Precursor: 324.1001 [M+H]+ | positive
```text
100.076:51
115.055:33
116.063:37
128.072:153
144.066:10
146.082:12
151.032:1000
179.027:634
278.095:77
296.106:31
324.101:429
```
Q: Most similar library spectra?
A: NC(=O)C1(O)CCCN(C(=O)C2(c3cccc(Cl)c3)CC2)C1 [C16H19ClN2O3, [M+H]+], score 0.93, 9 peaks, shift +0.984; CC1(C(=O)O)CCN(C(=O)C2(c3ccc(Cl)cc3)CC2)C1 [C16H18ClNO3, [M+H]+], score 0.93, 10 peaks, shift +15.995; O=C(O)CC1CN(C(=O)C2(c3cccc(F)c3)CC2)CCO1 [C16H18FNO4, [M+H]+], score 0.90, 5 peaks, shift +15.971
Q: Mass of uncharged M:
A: 323.0924
Q: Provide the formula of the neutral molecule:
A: C16H18ClNO4
Q: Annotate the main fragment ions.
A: 179.027 C10H8ClO+, 151.032 C9H8Cl+, 128.072 C6H10NO2+
Q: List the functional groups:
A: carboxylic acid; amide; alcohol; benzene ring; piperidine; aryl chloride
Q: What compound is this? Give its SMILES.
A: O=C(O)C1(O)CCCN(C(=O)C2(c3cccc(Cl)c3)CC2)C1
Q: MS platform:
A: Bruker timsTOF Pro 2
Q: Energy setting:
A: 20 eV
Q: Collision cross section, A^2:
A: 172.1
